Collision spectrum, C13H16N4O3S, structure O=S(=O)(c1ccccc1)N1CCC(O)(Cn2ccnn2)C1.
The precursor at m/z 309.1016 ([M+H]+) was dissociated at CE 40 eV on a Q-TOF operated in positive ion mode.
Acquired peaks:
70.0414:7 77.0399:100 80.0507:7 82.0664:6 97.0116:6 98.0609:3 125.0063:10 141.0013:36 222.0593:3
Collision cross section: 168.7
